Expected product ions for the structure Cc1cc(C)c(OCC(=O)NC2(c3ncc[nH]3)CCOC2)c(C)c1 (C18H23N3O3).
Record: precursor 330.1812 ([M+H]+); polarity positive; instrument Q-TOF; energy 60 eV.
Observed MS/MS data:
> 30 %: 109.0763 [C6H9N2+],119.0859 [C9H11+],137.0713 [C7H9N2O+],82.0530 [C4H6N2+],81.0452 [C4H5N2+],107.0608 [C6H7N2+],108.0682 [C6H8N2+],93.0452 [C5H5N2+],91.0547 [C7H7+] | 5–30 %: 109.0403 [C5H5N2O+],95.0608 [C5H7N2+],119.0606 [C7H7N2+],78.0344 [C5H4N+],69.0452 [C3H5N2+],122.0716 [C6H8N3+],150.0664 [C7H8N3O+],104.0621 [C8H8+],117.0702 [C9H9+],121.0648 [C8H9O+],106.0529 [C6H6N2+]
